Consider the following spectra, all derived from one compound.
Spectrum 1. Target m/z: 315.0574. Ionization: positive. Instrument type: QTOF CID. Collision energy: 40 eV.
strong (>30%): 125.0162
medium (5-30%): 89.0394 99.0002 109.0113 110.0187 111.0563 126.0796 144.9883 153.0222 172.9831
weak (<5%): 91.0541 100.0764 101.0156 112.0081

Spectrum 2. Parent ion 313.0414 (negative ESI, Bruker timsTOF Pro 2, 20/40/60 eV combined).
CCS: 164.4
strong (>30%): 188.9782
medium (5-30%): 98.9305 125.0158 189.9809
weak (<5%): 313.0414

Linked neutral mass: 314.0501 from 315.0574 as [M+H]+, 314.0487 from 313.0414 as [M-H]-
Formula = C13H15ClN2O3S
Fragments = from the [M+H]+ precursor, 172.9831 C7H6ClOS+; 144.9883 C6H6ClS+; 111.0563 C5H7N2O+; 109.0113 C6H5S+; 89.0394 C7H5+
Smiles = CCc1onc(C)c1NS(=O)(=O)c1cc(C)ccc1Cl
